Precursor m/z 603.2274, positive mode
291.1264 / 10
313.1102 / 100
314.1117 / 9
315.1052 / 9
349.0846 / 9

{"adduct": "[2M+Na]+", "formula": "C14H18N4OS", "groups": "amide; thiophene", "name": "N,1-dimethyl-N-[(thiophen-3-yl)methyl]-4,5,6,7-tetrahydro-1H-1,2,3-benzotriazole-6-carboxamide", "smiles": "N(C)(Cc1ccsc1)C(=O)C1CCc2nnn(C)c2C1", "instrument": "Bruker timsTOF Pro 2", "collision_energy": "40 eV", "ccs": "230.6"}
